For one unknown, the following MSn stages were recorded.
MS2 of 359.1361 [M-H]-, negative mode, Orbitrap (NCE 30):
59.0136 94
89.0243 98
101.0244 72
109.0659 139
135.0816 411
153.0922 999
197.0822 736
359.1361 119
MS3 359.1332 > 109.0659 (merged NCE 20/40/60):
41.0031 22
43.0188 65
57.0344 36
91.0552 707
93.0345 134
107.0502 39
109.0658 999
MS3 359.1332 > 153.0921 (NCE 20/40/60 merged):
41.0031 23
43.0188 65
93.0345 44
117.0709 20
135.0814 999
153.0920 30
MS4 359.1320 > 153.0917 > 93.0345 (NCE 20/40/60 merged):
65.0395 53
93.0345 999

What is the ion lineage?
C16H23O9- -(C9H14O8)-> C7H9O-
C16H23O9- -(C7H10O7)-> C9H13O2- -(C3H8O)-> C6H5O-
Which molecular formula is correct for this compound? C16H24O9. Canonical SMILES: CC1CCC2C(C(=O)O)=COC(OC3OC(CO)C(O)C(O)C3O)C12. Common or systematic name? 8-Epideoxyloganic acid. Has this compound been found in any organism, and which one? Argylia radiata, Nepeta cataria, Pedicularis verticillata and 5 more.
